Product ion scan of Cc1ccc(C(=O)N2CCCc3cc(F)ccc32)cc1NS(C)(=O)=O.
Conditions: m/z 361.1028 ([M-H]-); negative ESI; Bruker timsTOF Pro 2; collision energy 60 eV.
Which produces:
63.9635:74[O2S-] 76.9711:6[CHO2S-] 78.9868:100[CH3O2S-] 104.0509:15[C7H6N-] 146.0408:34[C9H5FN-] 146.0455:5 148.0560:16[C9H7FN-] 150.0730:17[C9H9FN-] 183.0352:7 183.0404:4
CCS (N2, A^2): 184.4
